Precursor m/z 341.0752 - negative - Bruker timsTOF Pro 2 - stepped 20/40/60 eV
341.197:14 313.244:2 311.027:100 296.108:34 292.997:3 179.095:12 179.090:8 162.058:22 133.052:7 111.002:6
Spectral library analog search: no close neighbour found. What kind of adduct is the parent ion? [M-H]-. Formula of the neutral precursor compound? C13H18N4O3S2. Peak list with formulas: 311.027 C11H11N4O3S2-; 111.002 C4H3N2S-. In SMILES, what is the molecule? Cc1nc(S(=O)(=O)Nc2ccc(N=S(C)(C)=O)cc2)cn1C.
